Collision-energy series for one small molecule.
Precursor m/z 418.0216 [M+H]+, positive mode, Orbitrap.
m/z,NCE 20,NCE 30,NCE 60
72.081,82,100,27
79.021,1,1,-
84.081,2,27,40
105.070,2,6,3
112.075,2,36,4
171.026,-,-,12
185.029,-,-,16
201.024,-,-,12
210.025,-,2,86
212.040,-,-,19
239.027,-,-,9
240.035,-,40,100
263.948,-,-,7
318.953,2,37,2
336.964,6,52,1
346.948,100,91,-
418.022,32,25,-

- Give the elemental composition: C18H16BrN3O2S
- What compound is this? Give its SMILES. O=C(Cn1cnc2scc(-c3ccc(Br)cc3)c2c1=O)N1CCCC1
